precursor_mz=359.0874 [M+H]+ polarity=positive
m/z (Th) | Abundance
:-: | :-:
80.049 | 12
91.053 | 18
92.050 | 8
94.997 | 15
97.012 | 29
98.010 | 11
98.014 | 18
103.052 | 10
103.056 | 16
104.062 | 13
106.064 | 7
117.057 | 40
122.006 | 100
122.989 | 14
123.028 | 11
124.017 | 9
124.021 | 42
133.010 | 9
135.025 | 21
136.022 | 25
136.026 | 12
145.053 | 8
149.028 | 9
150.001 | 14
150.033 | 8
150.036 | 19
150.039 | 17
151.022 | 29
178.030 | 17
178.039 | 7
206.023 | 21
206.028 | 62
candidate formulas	C18H18N2O2S2 (-2.4 ppm), C18H15F5S (-3.7 ppm), C29H10 (+5.2 ppm); 131 CHNOPSFCl formulas within 10 ppm
formula	C18H18N2O2S2
precursor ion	C18H19N2O2S2+
fragments	206.028 C10H8NO2S+; 151.022 C8H7OS+; 136.022 C7H6NS+; 135.025 C8H7S+; 124.021 C6H6NS+; 122.006 C6H4NS+; 117.057 C8H7N+; 97.012 C5H5S+
smiles	O=C1CCSc2ccc(C(=O)N3CCCC3c3cccs3)cc2N1
instrument	Bruker timsTOF Pro 2
collision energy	60 eV
ccs	187.2
